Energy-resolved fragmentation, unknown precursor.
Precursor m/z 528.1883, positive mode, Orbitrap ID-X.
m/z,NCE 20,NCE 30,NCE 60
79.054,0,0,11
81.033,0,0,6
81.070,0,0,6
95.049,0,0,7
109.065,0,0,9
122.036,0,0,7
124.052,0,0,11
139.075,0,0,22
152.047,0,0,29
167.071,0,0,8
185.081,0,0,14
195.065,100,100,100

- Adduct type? [M+H]+
- Elemental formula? C27H29NO10
- What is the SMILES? c1c(C(=O)OCc2cccc(COC(=O)c3cc(OC)c(OC)c(OC)c3)n2)cc(OC)c(OC)c1OC
- Name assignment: Pirozadil
